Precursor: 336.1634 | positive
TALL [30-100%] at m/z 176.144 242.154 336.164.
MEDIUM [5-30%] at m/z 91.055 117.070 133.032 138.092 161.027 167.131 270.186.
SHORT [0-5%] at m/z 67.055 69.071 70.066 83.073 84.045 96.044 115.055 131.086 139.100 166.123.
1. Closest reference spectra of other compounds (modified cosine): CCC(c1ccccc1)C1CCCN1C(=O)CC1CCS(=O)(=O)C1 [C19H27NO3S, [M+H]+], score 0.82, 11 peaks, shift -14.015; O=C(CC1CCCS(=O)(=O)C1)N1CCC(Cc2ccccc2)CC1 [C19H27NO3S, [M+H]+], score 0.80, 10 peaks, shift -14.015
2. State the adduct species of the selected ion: [M+H]+
3. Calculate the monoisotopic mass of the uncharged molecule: 335.1555
4. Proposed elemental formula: C18H25NO3S
5. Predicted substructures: amide; sulfone; benzene ring; pyrrolidine
6. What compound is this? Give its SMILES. O=C(CC1CCS(=O)(=O)C1)N1CCCC1CCc1ccccc1
7. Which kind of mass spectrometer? Bruker timsTOF Pro 2
8. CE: stepped 20/40/60 eV
9. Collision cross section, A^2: 175.4
